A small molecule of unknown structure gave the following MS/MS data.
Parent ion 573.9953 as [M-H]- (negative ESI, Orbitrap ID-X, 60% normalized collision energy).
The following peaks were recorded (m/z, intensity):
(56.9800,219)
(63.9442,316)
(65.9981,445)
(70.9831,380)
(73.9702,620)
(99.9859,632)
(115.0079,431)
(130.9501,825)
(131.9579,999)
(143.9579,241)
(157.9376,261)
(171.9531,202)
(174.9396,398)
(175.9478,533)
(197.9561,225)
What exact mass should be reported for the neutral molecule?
575.0021
The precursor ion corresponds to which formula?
C17H16N7O8S4-
How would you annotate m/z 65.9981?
C3NO-
Assigned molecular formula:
C17H17N7O8S4
Class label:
Beta lactams
Identify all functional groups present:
carboxylic acid, amide, lactam, methoxy, thioether
State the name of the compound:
cefotetan
Resolved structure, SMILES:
COC1(NC(=O)C2SC(=C(C(N)=O)C(=O)O)S2)C(=O)N2C(C(=O)O)=C(CSc3nnnn3C)CSC21
